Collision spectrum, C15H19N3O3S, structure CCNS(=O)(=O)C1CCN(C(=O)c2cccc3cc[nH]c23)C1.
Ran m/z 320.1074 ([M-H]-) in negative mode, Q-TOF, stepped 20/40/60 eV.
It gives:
{"peakList": [[63.962, 4], [64.970, 5], [105.997, 3], [108.012, 67], [116.050, 4], [141.046, 13], [159.056, 32], [211.088, 18], [213.103, 2], [279.081, 3], [320.107, 100]]}
CCS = 179.1
